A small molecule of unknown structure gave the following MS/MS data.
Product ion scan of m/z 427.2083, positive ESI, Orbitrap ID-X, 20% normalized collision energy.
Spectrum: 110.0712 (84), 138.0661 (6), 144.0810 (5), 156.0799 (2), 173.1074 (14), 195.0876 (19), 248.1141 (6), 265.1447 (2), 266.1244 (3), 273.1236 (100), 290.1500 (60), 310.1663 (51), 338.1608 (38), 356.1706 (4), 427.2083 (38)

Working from [M+H]+: M = 427.2083 - 1.0073 = 426.2010 Da.
Tolerance 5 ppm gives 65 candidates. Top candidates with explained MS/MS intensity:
C18H30ClF3N4O2 +0.2 ppm, 89%
C13H30N8O6S +0.3 ppm, 88%
C16H27ClN10O2 +0.8 ppm, 99%
C15H27N10O3P +1.2 ppm, 99%
C21H26N6O4 -1.2 ppm, 99%
Fragment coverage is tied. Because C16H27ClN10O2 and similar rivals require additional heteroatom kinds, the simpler C21H26N6O4 is chosen (-1.2 ppm; RDBE 12).
Consistent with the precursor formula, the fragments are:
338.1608 C18H20N5O2+, loss of C3H7NO2
310.1663 C17H20N5O+, loss of C4H7NO3
290.1500 C15H20N3O3+, loss of C6H7N3O
273.1236 C15H17N2O3+, loss of C6H10N4O
195.0876 C8H11N4O2+, loss of C13H16N2O2
173.1074 C11H13N2+, loss of C10H14N4O4
110.0712 C5H8N3+, loss of C16H19N3O4; histidine immonium
Record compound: His-[D-2-ME-Trp]-Ala [C21H26N6O4] Cc1[nH]c2ccccc2c1CC(NC(=O)C(N)Cc1cnc[nH]1)C(=O)NC(C)C(=O)O
